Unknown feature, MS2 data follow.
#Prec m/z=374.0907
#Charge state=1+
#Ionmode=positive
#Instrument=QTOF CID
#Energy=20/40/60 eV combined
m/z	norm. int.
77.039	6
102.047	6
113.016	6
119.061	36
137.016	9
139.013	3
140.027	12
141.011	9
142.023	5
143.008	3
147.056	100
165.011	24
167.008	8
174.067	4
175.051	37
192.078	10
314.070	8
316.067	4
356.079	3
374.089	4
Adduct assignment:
[M+H]+
Candidate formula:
C18H16ClN3O4
Elucidated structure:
O=C(O)CC(NC(=O)Cn1c(=O)[nH]c2ccccc21)c1cccc(Cl)c1
